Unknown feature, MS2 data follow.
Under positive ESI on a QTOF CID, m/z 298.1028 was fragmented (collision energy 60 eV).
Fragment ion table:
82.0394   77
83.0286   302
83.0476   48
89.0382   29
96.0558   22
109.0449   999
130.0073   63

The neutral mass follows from [M+H]+ as 298.1028 - 1.0073 = 297.0955 Da.
How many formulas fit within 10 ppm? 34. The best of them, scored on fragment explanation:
C11H10F3N7 +1.8 ppm, 100%
C13H16FN3O2S +2.7 ppm, 100%
C18H13F2NO -3.4 ppm, 100%
Tied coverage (C13H16FN3O2S / C11H10F3N7). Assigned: C13H16FN3O2S | +2.7 ppm | RDBE 7
Reading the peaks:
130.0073 C3H4N3OS+, loss of C10H13FO
109.0449 C7H6F+, loss of C6H11N3O2S; fluorobenzyl
82.0394 C3H4N3+, loss of C10H13FO2S
With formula C13H16FN3O2S, the structure that explains the spectrum is CC(C)n1nccc1NS(=O)(=O)Cc1cccc(F)c1.
